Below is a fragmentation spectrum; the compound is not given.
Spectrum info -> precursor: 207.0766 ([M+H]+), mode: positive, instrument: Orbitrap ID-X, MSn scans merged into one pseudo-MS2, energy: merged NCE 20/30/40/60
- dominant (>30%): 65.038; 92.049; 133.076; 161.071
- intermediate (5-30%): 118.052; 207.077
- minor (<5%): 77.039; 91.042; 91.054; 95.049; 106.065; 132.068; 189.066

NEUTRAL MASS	206.0691
PRECURSOR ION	C10H11N2O3+
FRAGMENTS	161.071 C9H9N2O+; 133.076 C8H9N2+; 118.052 C7H6N2+
FORMULA	C10H10N2O3
RDBE	7
GROUPS	carboxylic acid, benzene ring, imidazole
SMILES	Cn1c(=O)n(CC(=O)O)c2ccccc21
